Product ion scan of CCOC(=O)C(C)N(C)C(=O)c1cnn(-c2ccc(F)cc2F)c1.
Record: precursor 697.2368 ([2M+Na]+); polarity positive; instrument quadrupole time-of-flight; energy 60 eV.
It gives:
95.0314:9 131.0591:27 136.0390:100 142.0863:9[C7H12NO2+] 163.0762:11 185.0484:15[C9H7FN2Na+] 291.1139:30 360.1128:90[C16H17F2N3NaO3+]
